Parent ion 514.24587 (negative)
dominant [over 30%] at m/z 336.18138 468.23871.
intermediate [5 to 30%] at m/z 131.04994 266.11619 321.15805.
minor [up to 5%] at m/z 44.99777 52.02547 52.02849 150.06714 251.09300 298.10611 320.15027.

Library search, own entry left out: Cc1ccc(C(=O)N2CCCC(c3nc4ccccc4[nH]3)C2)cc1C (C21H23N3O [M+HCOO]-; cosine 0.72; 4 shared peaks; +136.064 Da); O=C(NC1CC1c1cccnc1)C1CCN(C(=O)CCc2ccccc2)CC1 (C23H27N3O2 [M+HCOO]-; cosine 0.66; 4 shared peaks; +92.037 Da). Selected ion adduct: [M+HCOO]-. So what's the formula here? C28H31N5O2. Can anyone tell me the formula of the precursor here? C29H32N5O4-. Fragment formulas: 468.23871 C28H30N5O2-; 336.18138 C19H22N5O-; 131.04994 C9H7O-. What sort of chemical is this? Pyrrolopyrimidines. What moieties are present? lactam, phenol, tertiary amine, aniline nitrogen, benzene ring, pyrrolidine, pyrimidine. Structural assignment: CC1(C)C(=O)N(C2CCc3c(O)cccc32)c2nc(Nc3cccc(CN4CCCC4)c3)ncc21. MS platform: Orbitrap ID-X, MSn scans merged into one pseudo-MS2. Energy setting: stepped or merged NCE 15/20/40/60.
